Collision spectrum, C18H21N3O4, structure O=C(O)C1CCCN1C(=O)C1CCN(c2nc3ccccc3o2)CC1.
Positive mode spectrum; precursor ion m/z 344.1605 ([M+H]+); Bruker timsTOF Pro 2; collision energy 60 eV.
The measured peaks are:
{"productMz": [119.0368,120.0446,133.0531,134.0479,145.0405,147.0562,173.0719,201.1033],
 "abundance": [3,4,5,6,3,100,41,12]}
